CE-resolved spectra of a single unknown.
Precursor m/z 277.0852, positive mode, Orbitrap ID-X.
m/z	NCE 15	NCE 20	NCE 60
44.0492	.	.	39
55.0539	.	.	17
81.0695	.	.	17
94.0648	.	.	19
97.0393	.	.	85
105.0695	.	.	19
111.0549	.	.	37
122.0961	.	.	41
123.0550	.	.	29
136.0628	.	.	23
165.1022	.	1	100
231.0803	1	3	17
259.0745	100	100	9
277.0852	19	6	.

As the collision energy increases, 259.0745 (C10H15N2O4S+) gives way to 165.1022 (C9H13N2O+) as the dominant ion.
What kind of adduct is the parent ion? [M+H]+
What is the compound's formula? C10H16N2O5S
Molecular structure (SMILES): O=C(O)CCCCC1C2NC(=O)NC2CS1(=O)=O
What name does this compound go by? Biotin sulfone
